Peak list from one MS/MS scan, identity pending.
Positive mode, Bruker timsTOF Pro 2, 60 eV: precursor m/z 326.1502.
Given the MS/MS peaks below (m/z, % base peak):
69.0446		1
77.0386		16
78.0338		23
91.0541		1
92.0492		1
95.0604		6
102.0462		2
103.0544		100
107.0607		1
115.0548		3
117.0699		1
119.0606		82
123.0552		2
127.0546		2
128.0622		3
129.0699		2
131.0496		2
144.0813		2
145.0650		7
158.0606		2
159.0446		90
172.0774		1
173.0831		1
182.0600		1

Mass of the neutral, [M+H]+ basis: 326.1502 - 1.0073 = 325.1429 Da
39 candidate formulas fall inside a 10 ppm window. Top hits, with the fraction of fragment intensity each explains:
C18H19N3O3 +0.9 ppm, 100%
C11H19N9OS -1.2 ppm, 100%
C15H20FN3O4 -2.6 ppm, 100%
Equal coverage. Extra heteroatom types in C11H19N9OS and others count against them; C18H19N3O3 stands (+0.9 ppm, RDBE 11).
The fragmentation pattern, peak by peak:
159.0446 C10H7O2+, loss of C8H13N3O
119.0606 C7H7N2+, loss of C11H13NO3
115.0548 C9H7+, loss of C9H13N3O3
103.0544 C8H7+, loss of C10H13N3O3
95.0604 C5H7N2+, loss of C13H13NO3
78.0338 C5H4N+, loss of C13H16N2O3
77.0386 C6H5+, loss of C12H15N3O3; phenyl
Parts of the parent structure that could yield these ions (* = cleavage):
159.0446 *C(=O)c1cc2cccc(C)c2o1
95.0604 *CC(*)c1ncc[nH]1
Answer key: 2-[(4R)-4-methoxy-1-(7-methyl-1-benzofuran-2-carbonyl)pyrrolidin-2-yl]-1H-imidazole (C18H19N3O3); SMILES COC1CC(c2ncc[nH]2)N(C(=O)c2cc3cccc(C)c3o2)C1
